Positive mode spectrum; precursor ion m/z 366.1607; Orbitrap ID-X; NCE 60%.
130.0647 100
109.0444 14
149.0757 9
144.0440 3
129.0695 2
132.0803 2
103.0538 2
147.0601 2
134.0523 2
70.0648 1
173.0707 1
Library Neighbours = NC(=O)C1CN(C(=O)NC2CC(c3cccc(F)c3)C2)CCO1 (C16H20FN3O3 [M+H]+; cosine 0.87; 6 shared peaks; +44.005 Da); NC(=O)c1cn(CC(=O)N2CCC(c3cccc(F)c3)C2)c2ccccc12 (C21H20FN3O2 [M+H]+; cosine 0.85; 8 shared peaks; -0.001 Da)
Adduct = [M+H]+
Candidate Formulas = C21H20FN3O2 (-1.5 ppm), C11H26F2N3O6P (+1.9 ppm), C15H25ClF5NO (-2.9 ppm), C18H21F2N3O3 (-4.6 ppm), C9H23F3N7O3P (-4.9 ppm); 33 CHNOPSFCl formulas within 5 ppm
Formula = C21H20FN3O2
Fragments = 149.0757 C10H10F+, 144.0440 C9H6NO+, 130.0647 C9H8N+, 109.0444 C7H6F+
Name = 1-{2-[2-(4-fluorophenyl)pyrrolidin-1-yl]-2-oxoethyl}-1H-indole-3-carboxamide
Smiles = NC(=O)c1cn(CC(=O)N2CCCC2c2ccc(F)cc2)c2ccccc12
